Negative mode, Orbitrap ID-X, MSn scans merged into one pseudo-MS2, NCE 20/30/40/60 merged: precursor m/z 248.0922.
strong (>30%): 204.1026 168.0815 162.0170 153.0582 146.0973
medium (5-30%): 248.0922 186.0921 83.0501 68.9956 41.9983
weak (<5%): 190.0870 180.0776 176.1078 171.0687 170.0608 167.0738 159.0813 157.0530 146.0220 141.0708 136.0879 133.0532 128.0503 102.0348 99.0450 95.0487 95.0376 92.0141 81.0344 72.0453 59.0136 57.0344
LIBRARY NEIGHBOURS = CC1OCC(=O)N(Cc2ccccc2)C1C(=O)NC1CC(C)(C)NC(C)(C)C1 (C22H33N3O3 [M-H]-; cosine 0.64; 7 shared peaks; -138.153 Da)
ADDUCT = [M-H]-
CANDIDATE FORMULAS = C8H16ClN5O2 (+0.9 ppm), C11H17F2NOS (-1.7 ppm), C13H15NO4 (-2.5 ppm), C14H16FNS (+2.9 ppm); 6 CHNOPSFCl formulas within 5 ppm
FORMULA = C13H15NO4
SMILES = CC1OCC(=O)N(Cc2ccccc2)C1C(=O)O
